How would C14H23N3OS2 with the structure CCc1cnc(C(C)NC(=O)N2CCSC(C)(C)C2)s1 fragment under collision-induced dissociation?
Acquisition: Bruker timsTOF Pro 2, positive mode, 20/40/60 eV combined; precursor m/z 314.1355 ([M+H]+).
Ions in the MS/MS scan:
85.0110/3 [C4H5S+] 87.0265/11 [C4H7S+] 115.0583/3 [C6H11S+] 125.0303/12 [C6H7NS+] 132.0850/18 [C6H14NS+] 140.0537/100 [C7H10NS+] 142.0495/5 183.0594/55 [C8H11N2OS+] 185.0553/3 314.1359/4 [C14H24N3OS2+]
